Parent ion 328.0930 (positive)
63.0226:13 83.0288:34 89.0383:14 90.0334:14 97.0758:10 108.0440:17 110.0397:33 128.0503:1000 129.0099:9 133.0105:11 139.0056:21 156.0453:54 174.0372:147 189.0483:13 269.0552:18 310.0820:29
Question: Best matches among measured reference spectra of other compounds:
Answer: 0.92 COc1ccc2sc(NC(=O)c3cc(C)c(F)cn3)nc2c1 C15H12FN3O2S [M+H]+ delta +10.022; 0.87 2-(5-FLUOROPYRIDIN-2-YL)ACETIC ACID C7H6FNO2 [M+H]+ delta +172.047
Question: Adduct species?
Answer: [M+H]+
Question: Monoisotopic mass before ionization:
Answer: 327.0842
Question: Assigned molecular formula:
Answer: C17H14FN3OS
Question: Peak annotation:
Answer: 174.0372 C10H8NS+
Question: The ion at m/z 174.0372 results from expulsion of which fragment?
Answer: C7H7FN2O
Question: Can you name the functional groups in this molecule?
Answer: amide, benzene ring, pyridine, thiazole, aryl fluoride
Question: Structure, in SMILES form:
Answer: Cc1nc(-c2cccc(NC(=O)c3cc(C)c(F)cn3)c2)cs1
Question: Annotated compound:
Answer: 5-Fluoro-4-methyl-N-[3-(2-methyl-1,3-thiazol-4-yl)phenyl]pyridine-2-carboxamide
Question: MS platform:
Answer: Orbitrap ID-X
Question: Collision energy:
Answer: 60% (normalized)
